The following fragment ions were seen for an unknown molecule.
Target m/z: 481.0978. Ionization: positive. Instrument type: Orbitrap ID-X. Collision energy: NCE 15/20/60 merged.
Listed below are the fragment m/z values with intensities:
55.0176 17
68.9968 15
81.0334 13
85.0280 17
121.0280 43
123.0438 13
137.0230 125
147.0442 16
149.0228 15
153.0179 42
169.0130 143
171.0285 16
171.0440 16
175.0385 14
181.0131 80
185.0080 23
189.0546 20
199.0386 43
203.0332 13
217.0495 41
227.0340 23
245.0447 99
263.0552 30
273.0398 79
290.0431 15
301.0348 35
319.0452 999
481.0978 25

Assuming [M+H]+, subtracting the adduct gives 481.0978 - 1.0073 = 480.0905 Da for the neutral.
Tolerance 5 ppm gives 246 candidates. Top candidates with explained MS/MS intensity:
C23H23ClFO6P +0.1 ppm, 100%
C17H16F4N4O8 +0.2 ppm, 100%
C21H20O13 +0.3 ppm, 100%
C16H17N8O8P -0.4 ppm, 100%
C15H13FN10O8 +0.7 ppm, 100%
Fragment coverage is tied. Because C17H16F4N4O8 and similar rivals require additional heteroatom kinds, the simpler C21H20O13 is chosen (+0.3 ppm; RDBE 12).
Which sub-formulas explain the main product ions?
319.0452 C15H11O8+, loss of an anhydrohexose (C6H10O5)
301.0348 C15H9O7+, loss of a hexose (C6H12O6)
273.0398 C14H9O6+, loss of C7H12O7
181.0131 C8H5O5+, loss of C13H16O8
153.0179 C7H5O4+, loss of C14H16O9; flavonoid A-ring RDA ion (1,3A+)
Assign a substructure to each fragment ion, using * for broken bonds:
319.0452 *Oc1cc2oc(-c3ccc(O)c(O)c3)c(O)c(=O)c2c(O)c1O
301.0348 *c1cc2oc(-c3ccc(O)c(O)c3)c(O)c(=O)c2c(O)c1O
Identification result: Quercetagitrin (C21H20O13) with SMILES O=c1c(O)c(-c2ccc(O)c(O)c2)oc2cc(OC3OC(CO)C(O)C(O)C3O)c(O)c(O)c12.
Identify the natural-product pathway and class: Shikimates and Phenylpropanoids > Flavonoids > Flavonols
